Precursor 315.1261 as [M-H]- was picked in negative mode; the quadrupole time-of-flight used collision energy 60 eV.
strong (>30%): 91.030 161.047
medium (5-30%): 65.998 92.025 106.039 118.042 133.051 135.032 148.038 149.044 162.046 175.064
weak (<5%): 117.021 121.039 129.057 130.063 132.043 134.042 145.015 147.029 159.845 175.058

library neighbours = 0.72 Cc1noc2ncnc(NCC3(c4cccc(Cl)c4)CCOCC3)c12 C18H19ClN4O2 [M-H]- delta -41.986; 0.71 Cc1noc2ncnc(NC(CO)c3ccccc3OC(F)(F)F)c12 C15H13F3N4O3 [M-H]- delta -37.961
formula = C16H17FN4O2
fragments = 161.047 C7H5N4O-, 133.051 C6H5N4-, 92.025 C4H2N3-
smiles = COC(c1ccccc1F)C(C)Nc1ncnc2onc(C)c12
